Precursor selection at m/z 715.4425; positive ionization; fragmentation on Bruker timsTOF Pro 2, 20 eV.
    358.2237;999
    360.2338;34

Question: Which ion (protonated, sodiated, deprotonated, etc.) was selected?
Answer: [2M+H]+
Question: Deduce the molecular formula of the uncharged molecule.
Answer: C19H27N5O2
Question: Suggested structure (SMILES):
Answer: Cn1cc(-c2nc(C3CCCCCN3C(=O)C3CCCCC3)no2)cn1
